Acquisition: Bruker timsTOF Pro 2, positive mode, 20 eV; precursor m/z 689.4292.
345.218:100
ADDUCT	[2M+H]+
FORMULA	C20H28N2O3
FRAGMENTS	345.218 C20H29N2O3+
